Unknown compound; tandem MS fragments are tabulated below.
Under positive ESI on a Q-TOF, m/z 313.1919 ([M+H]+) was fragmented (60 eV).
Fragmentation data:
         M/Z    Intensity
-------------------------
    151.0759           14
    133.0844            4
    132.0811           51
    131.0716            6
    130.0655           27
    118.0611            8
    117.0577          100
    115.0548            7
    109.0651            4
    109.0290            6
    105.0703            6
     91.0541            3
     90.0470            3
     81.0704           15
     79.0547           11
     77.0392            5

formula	C19H24N2O2
smiles	Cc1oc(C(C)C)cc1C(=O)N(C)C1CCCc2cccnc21
